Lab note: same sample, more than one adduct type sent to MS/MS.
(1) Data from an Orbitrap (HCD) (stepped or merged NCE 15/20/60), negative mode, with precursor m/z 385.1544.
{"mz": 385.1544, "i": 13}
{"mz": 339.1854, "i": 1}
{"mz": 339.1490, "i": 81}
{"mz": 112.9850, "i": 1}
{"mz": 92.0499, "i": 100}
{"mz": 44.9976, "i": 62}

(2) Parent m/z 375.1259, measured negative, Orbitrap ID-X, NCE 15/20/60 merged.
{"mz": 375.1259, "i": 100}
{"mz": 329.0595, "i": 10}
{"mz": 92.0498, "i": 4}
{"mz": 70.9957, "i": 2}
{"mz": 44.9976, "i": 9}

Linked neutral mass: 340.1562 from 385.1544 as [M+HCOO]-, 340.1565 from 375.1259 as [M+Cl]-
Question: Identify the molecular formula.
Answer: C15H24N4O3S
Question: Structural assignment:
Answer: CN(C)S(=O)(=O)N1CCC(CNC(=O)Nc2ccccc2)CC1
